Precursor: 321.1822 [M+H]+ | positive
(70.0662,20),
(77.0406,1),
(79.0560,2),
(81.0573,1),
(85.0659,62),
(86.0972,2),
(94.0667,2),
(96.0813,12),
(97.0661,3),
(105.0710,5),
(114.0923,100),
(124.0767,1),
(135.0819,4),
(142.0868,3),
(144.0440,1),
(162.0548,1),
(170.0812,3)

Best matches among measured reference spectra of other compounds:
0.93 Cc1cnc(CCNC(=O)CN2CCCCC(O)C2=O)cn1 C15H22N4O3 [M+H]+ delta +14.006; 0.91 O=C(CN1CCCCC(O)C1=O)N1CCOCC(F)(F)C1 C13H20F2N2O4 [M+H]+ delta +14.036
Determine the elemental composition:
C17H24N2O4
Major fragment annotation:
114.0923 C6H12NO+; 85.0659 C5H9O+; 70.0662 C4H8N+
Which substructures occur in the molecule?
amide; lactam; alcohol; methoxy; benzene ring
SMILES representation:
C(CNC(=O)CN1CCCCC(O)C1=O)c1ccccc1OC
MS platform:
Bruker timsTOF Pro 2
Which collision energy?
60 eV
Collision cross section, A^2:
175.8
